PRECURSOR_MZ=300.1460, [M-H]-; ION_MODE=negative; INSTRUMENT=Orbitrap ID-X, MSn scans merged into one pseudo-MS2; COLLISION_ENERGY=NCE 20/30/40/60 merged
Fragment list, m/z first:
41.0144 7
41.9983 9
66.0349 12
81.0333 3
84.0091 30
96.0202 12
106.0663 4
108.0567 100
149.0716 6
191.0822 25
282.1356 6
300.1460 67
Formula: C15H19N5O2
Smiles: CCc1cnccc1C(=O)NCC1CCC(c2ncn[nH]2)O1
